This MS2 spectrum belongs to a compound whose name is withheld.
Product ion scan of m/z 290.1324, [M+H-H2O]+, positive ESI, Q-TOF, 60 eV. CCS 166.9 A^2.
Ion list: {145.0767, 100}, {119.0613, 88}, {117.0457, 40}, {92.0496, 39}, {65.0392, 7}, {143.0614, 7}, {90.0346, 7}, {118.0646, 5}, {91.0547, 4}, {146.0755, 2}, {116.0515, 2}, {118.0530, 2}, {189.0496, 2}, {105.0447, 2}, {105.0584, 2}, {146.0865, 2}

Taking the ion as [M+H-H2O]+, the neutral mass is 290.1324 + 17.0033 = 307.1357 Da.
We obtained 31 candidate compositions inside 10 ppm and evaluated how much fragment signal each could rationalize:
C15H21N3O2S +0.8 ppm, 100%
C13H23FNO4P +2.7 ppm, 100%
C12H22FN3O3S -2.9 ppm, 100%
C12H19F2N3O4 +4.3 ppm, 99%
C13H26NO3PS -4.6 ppm, 100%
Rather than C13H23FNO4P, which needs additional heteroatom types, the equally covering C15H21N3O2S is selected (+0.8 ppm, RDBE 7).
Subformula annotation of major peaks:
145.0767 C9H9N2+, loss of C6H11NOS
143.0614 C9H7N2+, loss of C6H13NOS
119.0613 C7H7N2+, loss of C8H13NOS
117.0457 C7H5N2+, loss of C8H15NOS
Fragment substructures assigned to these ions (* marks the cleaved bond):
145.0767 *Cc1cn2c(C)cccc2n1
143.0614 *Cc1cn2c(C)cccc2n1
119.0613 *c1cn2c(*)cccc2n1
117.0457 *c1cn2c(*)cccc2n1
Spectrum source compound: Cc1cccc2nc(CS(=O)CC(=O)NC(C)(C)C)cn12, C15H21N3O2S.
